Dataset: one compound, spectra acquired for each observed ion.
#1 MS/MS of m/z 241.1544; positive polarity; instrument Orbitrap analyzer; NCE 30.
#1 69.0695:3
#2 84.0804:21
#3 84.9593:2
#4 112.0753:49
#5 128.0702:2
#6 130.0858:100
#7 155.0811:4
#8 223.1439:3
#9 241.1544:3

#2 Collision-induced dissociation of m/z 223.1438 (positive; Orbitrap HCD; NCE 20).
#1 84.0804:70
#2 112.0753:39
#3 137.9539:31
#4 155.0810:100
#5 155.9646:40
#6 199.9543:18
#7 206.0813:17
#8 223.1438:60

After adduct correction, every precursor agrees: 240.1471 from 241.1544 as [M+H]+; 240.1471 from 223.1438 as [M+H-H2O]+.
formula	C12H20N2O3
fragments	from the [M+H]+ precursor, 155.0811 C7H11N2O2+; 130.0858 C6H12NO2+; 112.0753 C6H10NO+; 84.0804 C5H10N+; 69.0695 C5H9+
smiles	O=C(O)C1CCCN(C(=O)NC2CCCC2)C1
